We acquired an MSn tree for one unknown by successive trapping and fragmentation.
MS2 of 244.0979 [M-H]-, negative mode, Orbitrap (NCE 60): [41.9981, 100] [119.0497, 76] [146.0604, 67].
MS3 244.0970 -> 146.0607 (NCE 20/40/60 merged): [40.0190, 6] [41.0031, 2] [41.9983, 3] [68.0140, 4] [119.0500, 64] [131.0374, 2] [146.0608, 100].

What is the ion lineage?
C14H14NO3- -(C5H6O2)-> C9H8NO-
formula: C14H15NO3
smiles: N(C(=O)c1cccc(C(=O)O)c1)C1CC=CCC1
